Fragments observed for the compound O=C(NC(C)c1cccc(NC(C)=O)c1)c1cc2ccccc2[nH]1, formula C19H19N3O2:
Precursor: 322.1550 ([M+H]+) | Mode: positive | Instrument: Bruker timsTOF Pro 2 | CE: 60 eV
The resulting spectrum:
77.039   17; 91.054   15; 93.057   11; 93.070   9; 94.065   10; 103.054   34; 118.065   19; 120.081   100
CCS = 177.3
